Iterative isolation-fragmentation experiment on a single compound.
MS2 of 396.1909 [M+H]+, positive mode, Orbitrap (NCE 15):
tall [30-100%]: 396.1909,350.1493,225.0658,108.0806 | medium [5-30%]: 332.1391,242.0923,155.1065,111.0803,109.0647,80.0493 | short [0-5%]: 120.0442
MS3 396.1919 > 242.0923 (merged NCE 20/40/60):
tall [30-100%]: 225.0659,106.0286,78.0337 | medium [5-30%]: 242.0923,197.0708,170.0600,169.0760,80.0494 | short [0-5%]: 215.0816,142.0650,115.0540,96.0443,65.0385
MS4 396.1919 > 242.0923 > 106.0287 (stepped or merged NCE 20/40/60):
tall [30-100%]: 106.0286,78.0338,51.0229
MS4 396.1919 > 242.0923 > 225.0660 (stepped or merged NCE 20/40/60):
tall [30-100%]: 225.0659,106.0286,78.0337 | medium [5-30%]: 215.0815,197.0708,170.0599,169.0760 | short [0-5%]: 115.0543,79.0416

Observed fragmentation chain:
C22H26N3O4+ -(C9H14O2)-> C13H12N3O2+ -(C7H8N2O)-> C6H4NO+
C22H26N3O4+ -(C9H14O2)-> C13H12N3O2+ -(H3N)-> C13H9N2O2+
Question: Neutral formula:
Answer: C22H25N3O4
Question: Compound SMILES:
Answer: c1ccc(NC(=O)c2cccnc2)cc1C(=O)NC1CC(OCC)C12CCCO2
